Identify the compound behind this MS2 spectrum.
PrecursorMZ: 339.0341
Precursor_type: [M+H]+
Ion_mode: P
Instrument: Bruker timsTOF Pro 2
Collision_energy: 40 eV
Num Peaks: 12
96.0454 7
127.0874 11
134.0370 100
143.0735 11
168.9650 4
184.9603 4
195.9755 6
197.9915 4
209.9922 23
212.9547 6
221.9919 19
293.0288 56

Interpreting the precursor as [M+H]+ gives M = 339.0341 - 1.0073, i.e. 338.0268 Da.
Elemental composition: C14H15BrN2O3, +0.6 ppm, RDBE 8.
How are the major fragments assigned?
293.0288 C13H14BrN2O+, loss of formic acid (or H2O + CO) (CH2O2)
221.9919 C10H9BrN+, loss of C4H7NO3
209.9922 C9H9BrN+, loss of C5H7NO3
134.0370 C8H6O2+, loss of C6H10BrN2O
127.0874 C6H11N2O+, loss of C8H5BrO2
Fragment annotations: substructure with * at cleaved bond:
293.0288 *C(c1cccc(Br)c1)N(C)Cc1nocc1C
209.9922 *CN(C)C(*)c1cccc(Br)c1
134.0370 *c1cccc(C(*)C(=O)O)c1
127.0874 *N(C)Cc1nocc1C
Structure: Cc1conc1CN(C)C(C(=O)O)c1cccc(Br)c1 (C14H15BrN2O3).
